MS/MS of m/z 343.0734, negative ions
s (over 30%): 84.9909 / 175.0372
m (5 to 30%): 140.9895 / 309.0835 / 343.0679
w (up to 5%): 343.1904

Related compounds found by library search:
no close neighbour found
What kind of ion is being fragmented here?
[M-H]-
Possible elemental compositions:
C14H18Cl2N4O2 (0.0 ppm), C9H14F6N2O5 (0.0 ppm), C15H15F3N2O2S (+0.1 ppm), C20H15ClF2O (+7.9 ppm); 110 CHNOPSFCl formulas within 10 ppm
Formula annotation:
C15H15F3N2O2S
What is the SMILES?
C(C)C(NC(=O)Cc1cccc(OC(F)(F)F)c1)c1nccs1
Which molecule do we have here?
N-[1-(1,3-thiazol-2-yl)propyl]-2-[3-(trifluoromethoxy)phenyl]acetamide
Instrument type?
Bruker timsTOF Pro 2
Collision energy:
20/40/60 eV combined
CCS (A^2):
185.5
